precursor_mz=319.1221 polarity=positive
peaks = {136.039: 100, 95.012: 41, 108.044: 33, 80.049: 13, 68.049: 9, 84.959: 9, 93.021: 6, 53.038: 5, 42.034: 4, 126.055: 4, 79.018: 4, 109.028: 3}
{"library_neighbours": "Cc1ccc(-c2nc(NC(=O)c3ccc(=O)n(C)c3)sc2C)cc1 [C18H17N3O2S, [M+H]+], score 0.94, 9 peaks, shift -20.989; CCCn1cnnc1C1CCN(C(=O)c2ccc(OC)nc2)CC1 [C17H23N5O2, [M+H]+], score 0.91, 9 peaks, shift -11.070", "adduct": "[M+H]+", "formula": "C15H18N4O2S", "fragments": "136.039 C7H6NO2+, 108.044 C6H6NO+, 80.049 C5H6N+, 79.018 C5H3O+, 68.049 C4H6N+, 53.038 C4H5+, 42.034 C2H4N+", "groups": "amide, methoxy, pyridine, piperazine, thiazole", "smiles": "O=C(c1ccc(OC)nc1)N1CCN(c2nc(C)cs2)CC1", "instrument": "Orbitrap ID-X", "collision_energy": "60% (normalized)"}
